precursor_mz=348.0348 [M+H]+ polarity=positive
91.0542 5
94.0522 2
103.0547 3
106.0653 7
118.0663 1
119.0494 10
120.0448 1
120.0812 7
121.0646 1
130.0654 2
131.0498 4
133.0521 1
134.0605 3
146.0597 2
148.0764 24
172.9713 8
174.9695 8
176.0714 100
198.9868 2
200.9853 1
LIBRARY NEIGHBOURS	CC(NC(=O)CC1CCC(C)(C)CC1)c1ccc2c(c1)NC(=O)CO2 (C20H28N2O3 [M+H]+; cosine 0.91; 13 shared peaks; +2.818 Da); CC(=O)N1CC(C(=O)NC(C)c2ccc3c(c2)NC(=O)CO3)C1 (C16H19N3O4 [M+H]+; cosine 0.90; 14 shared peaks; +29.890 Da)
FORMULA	C15H14BrN3O2
PRECURSOR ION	C15H15BrN3O2+
GROUPS	lactam, benzene ring, pyridine, aryl bromide
SMILES	CC(Nc1ccc(Br)cn1)c1ccc2c(c1)NC(=O)CO2
INSTRUMENT	Bruker timsTOF Pro 2
COLLISION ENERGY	40 eV
CCS	174.3
